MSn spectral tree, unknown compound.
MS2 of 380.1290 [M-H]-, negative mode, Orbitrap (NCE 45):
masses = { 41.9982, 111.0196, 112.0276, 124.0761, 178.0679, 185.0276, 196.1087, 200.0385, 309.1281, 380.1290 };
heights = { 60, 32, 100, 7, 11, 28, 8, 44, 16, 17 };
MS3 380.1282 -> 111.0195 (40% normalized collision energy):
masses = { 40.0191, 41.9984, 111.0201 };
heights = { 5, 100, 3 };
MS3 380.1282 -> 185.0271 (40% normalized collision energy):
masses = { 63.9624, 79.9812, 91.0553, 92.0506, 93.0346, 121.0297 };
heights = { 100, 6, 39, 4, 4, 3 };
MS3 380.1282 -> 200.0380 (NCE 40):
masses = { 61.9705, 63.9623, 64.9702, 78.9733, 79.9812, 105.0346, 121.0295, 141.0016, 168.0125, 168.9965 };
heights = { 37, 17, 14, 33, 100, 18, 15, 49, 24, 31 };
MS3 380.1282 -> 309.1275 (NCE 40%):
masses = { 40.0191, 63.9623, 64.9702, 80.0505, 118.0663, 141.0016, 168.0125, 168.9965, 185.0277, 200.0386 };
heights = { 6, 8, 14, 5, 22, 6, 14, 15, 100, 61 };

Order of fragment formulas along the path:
C17H22N3O5S- -(C13H19NO3S)-> C4H3N2O2-
C17H22N3O5S- -(C9H13N3O2)-> C8H9O3S-
C17H22N3O5S- -(C9H12N2O2)-> C8H10NO3S-
C17H22N3O5S- -(C2HNO2)-> C15H21N2O3S-
formula: C17H23N3O5S
smiles: c1(S(=O)(=O)N2CCC(C3(C)NC(=O)NC3=O)CC2)ccccc1COC
